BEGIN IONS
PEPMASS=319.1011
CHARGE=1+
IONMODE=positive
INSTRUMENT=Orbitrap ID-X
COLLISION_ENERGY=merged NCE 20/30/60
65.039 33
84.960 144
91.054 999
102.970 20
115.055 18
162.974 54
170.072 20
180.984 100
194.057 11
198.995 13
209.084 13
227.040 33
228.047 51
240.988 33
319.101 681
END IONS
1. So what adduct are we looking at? [M+H]+
2. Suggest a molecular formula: C18H14N4S
3. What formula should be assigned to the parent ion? C18H15N4S+
4. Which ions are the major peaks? 228.047 C11H8N4S+; 227.040 C11H7N4S+; 91.054 C7H7+
5. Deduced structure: c1ccc(CSc2nnc3ccc(-c4ccccc4)nn23)cc1
